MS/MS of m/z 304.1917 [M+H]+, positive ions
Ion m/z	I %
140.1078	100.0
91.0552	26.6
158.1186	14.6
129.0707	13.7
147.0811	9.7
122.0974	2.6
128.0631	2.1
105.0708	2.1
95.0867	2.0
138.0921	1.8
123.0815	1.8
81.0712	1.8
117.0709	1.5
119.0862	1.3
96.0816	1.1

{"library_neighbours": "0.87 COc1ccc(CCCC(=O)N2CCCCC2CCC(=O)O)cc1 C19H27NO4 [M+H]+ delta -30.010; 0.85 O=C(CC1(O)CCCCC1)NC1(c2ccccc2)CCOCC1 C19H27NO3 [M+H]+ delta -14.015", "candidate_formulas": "C18H25NO3 (+3.2 ppm), C8H23F2N7O3 (+4.5 ppm), C13H25F4NO2 (+7.5 ppm), C15H29NO3S (-7.9 ppm), C11H22FN7O2 (+8.3 ppm); 12 CHNOPSFCl formulas within 10 ppm", "formula": "C18H25NO3", "smiles": "O=C(O)CCC1CCCCN1C(=O)CCCc1ccccc1", "instrument": "Bruker timsTOF Pro 2", "collision_energy": "40 eV", "ccs": "169.9"}
